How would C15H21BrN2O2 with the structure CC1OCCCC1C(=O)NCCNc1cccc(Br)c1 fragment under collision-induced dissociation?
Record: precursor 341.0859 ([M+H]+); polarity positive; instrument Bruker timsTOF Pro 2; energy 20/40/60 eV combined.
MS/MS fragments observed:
170.118 1000
98.061 167
341.087 114
126.092 114
99.081 51
124.076 41
197.992 39
118.066 35
119.073 25
152.108 20
Ion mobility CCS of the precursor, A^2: 175.6
